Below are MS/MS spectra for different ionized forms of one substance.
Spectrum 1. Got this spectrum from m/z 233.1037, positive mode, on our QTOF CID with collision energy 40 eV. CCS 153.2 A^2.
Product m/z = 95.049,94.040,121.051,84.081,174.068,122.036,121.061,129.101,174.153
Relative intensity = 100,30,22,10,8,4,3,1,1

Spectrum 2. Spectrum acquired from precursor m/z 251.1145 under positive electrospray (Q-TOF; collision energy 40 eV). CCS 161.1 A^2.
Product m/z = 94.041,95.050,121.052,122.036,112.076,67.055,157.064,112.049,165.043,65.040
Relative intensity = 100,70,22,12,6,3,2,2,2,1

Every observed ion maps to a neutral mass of 250.1070 from 233.1037 as [M+H-H2O]+; 250.1072 from 251.1145 as [M+H]+.
1. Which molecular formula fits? C11H14N4O3
2. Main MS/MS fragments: from the [M+H]+ precursor, 122.036 C5H4N3O+, 121.052 C5H5N4+, 112.076 C6H10NO+, 95.050 C6H7O+, 94.041 C4H4N3+
3. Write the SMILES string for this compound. Nc1nccnc1C(=O)NC1CCCC1C(=O)O
